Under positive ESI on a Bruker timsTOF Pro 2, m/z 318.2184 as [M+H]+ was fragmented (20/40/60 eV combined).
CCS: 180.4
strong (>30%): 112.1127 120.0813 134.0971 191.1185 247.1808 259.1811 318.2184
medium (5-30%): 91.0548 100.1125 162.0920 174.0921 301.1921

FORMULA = C18H27N3O2
SMILES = Cc1cccc(N(CCC(N)=O)CC(=O)N2CCC(C)CC2)c1
